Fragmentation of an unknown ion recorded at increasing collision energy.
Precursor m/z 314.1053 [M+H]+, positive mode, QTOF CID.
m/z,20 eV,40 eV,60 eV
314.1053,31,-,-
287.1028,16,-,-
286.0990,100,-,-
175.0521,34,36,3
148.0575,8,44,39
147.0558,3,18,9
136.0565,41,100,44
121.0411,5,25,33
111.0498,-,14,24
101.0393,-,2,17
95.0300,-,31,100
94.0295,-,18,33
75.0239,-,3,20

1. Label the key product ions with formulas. 95.0300 C6H4F+
2. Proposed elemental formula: C15H12FN5O2
3. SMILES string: Cc1c(C(=O)Nc2ncccc2O)nnn1-c1ccc(F)cc1
